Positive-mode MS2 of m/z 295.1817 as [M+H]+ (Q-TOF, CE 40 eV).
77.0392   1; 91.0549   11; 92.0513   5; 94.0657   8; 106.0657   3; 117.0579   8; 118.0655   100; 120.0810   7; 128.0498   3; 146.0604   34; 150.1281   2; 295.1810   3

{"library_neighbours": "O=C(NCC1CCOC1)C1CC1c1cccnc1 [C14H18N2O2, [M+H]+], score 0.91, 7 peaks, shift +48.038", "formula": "C19H22N2O", "smiles": "CCCCc1ccc(NC(=O)C2CC2c2cccnc2)cc1", "name": "N-(4-butylphenyl)-2-(pyridin-3-yl)cyclopropane-1-carboxamide"}
